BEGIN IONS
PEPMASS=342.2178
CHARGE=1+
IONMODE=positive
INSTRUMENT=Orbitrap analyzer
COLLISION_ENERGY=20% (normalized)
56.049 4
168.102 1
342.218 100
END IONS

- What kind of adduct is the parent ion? [M+H]+
- Precursor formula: C20H28N3O2+
- Interpreted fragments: 56.049 C3H6N+
- Any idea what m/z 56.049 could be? C3H6N+
- Molecular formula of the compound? C20H27N3O2
- How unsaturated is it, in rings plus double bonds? 9
- Please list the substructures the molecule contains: amide, benzene ring, imidazole
- Please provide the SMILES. CC(C)(C)c1nc2ccccc2n1C1CN(C(=O)C2CCCCO2)C1
